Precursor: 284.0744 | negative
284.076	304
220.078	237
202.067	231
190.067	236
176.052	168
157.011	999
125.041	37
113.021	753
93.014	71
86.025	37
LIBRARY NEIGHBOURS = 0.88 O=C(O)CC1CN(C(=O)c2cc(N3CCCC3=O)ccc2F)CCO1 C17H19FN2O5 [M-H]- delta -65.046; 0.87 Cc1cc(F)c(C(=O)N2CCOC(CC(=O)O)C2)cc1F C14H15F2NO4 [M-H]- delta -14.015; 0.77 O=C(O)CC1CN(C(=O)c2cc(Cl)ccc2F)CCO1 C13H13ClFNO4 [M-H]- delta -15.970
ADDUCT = [M-H]-
CANDIDATE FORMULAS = C13H13F2NO4 (+1.4 ppm), C9H18ClFN3O2P (+2.7 ppm), C7H17FN5O2PS (-2.8 ppm), C14H9F2N5 (-3.2 ppm), C8H17ClFN5OS (-3.4 ppm); 31 CHNOPSFCl formulas within 10 ppm
FORMULA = C13H13F2NO4
FRAGMENTS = 220.078 C12H11FNO2-; 202.067 C12H9FNO-; 190.067 C11H9FNO-; 176.052 C10H7FNO-; 113.021 C6H3F2-
SMILES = O=C(O)CC1CN(C(=O)c2cc(F)ccc2F)CCO1
INSTRUMENT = Bruker timsTOF Pro 2
COLLISION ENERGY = 20 eV
CCS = 169.0
